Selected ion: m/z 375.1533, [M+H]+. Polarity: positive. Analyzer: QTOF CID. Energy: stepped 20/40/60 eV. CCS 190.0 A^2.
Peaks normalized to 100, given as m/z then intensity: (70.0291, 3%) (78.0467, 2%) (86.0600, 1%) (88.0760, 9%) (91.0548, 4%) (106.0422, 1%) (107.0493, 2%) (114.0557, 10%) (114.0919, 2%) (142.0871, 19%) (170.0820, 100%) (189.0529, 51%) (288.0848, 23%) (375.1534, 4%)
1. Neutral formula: C17H21F3N2O4
2. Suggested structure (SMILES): O=C(CCC(=O)N1CCOCC1)NCc1cccc(OCC(F)(F)F)c1
